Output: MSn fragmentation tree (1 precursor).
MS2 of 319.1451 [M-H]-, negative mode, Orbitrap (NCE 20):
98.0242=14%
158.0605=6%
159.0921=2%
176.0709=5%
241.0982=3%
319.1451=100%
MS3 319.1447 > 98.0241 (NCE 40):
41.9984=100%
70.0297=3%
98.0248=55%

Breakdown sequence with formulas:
C20H19N2O2- -(C16H15N)-> C4H4NO2-
Question: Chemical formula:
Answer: C20H20N2O2
Question: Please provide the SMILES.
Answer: O=C(CCC(=O)c1ccccc1)NCCc1c[nH]c2ccccc12
